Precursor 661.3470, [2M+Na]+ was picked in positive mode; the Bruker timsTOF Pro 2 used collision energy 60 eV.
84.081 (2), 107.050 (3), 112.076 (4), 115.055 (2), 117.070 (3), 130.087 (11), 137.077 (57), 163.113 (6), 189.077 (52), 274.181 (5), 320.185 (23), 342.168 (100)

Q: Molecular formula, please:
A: C18H25NO4
Q: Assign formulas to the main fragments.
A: 342.168 C18H25NNaO4+; 163.113 C11H15O+; 130.087 C6H12NO2+
Q: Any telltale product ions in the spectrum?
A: 107.050 = hydroxybenzyl
Q: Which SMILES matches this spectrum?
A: CC(C)COc1ccc(CC(=O)N2CCC(C)(C(=O)O)C2)cc1
